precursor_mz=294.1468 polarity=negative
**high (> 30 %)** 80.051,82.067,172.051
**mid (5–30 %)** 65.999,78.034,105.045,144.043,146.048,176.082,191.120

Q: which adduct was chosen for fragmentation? [M-H]-. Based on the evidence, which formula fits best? C14H21N3O4. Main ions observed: 172.051 C9H6N3O-, 82.067 C5H8N-, 80.051 C5H6N-. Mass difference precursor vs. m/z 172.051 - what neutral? C5H14O3. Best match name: 2-(methoxymethyl)-1-(1-propyl-1H-pyrazole-4-carbonyl)pyrrolidine-2-carboxylic acid. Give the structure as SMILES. CCCn1cc(C(=O)N2CCCC2(COC)C(=O)O)cn1. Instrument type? Bruker timsTOF Pro 2. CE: 60 eV. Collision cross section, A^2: 168.3.
